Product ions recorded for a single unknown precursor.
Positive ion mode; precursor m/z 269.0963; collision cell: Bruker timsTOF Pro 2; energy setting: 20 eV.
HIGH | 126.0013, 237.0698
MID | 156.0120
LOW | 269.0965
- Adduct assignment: [M+H]+
- Determine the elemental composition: C12H16N2O3S
- Substructures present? amide, methoxy, morpholine, thiazole
- Structure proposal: COCc1ncsc1C(=O)N1CCOCC12CC2
